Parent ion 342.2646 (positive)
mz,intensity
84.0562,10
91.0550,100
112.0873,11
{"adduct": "[M+H]+", "neutral_mass": "341.2579", "formula": "C20H31N5", "fragments": "112.0873 C5H10N3+; 91.0550 C7H7+; 84.0562 C3H6N3+", "smiles": "CCn1c(C)nnc1CNC1C(C)CN(Cc2ccccc2)CC1C", "name": "1-benzyl-N-[(4-ethyl-5-methyl-4H-1,2,4-triazol-3-yl)methyl]-3,5-dimethylpiperidin-4-amine", "instrument": "Bruker timsTOF Pro 2", "collision_energy": "60 eV", "ccs": "184.1"}
